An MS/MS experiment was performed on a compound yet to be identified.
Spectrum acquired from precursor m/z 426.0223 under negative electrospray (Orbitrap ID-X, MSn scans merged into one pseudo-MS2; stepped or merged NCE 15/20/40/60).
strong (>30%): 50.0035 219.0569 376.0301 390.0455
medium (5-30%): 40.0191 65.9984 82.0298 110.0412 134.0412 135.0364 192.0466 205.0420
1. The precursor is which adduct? [M+Cl]-
2. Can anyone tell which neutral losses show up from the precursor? ClH (hydrogen chloride) to 390.0455
3. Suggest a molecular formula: C18H12ClF2N3O3
4. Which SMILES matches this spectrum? COc1cc(=O)n(-c2ccc(F)cc2)nc1C(=O)Nc1ccc(F)c(Cl)c1
